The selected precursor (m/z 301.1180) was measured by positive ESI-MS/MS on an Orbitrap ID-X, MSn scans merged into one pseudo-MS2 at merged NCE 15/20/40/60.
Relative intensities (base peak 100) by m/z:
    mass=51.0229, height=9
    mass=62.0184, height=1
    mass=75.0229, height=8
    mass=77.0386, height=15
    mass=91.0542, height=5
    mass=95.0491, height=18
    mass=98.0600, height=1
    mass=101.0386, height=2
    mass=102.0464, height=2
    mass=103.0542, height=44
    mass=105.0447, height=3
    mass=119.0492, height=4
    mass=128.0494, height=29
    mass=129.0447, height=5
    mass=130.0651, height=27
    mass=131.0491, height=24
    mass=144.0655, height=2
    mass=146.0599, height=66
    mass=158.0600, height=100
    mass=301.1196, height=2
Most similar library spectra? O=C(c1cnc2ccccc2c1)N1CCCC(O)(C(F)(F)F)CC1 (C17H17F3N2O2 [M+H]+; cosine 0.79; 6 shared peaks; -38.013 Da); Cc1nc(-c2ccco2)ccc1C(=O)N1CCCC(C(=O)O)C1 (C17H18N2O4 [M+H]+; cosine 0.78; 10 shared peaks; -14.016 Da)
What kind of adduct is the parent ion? [M+H]+
Formula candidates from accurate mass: C16H16N2O4 (-0.9 ppm), C13H20ClF3O2 (+1.1 ppm), C12H20F3O3P (+1.7 ppm), C11H25ClN2OS2 (+3.5 ppm), C10H25N2O2PS2 (+4.1 ppm); 22 CHNOPSFCl formulas within 5 ppm
Top-ranked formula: C16H16N2O4
Peak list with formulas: 158.0600 C10H8NO+, 146.0599 C9H8NO+, 130.0651 C9H8N+, 128.0494 C9H6N+, 95.0491 C6H7O+, 77.0386 C6H5+, 51.0229 C4H3+
Detected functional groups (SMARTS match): carboxylic acid; amide; benzene ring; pyridine
Tentative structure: O=C(O)C1CCC1C(=O)NCc1c[nH]c(=O)c2ccccc12
Name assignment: rac-(1R,2R)-2-{[(1-oxo-1,2-dihydroisoquinolin-4-yl)methyl]carbamoyl}cyclobutane-1-carboxylic acid
